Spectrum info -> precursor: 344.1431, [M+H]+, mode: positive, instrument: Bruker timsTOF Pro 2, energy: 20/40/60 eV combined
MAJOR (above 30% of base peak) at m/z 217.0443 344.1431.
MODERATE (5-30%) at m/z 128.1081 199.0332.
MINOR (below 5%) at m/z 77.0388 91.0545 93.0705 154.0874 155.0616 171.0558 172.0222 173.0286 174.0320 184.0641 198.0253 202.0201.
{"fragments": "217.0443 C11H9N2OS+; 199.0332 C11H7N2S+; 128.1081 C7H14NO+", "formula": "C18H21N3O2S", "rdbe": "10", "groups": "alcohol; urea; pyridine; piperidine; pyrrolidine; thiophene", "smiles": "Cc1cc(-c2ncccc2NC(=O)N2C3CCC2CC(O)C3)cs1"}
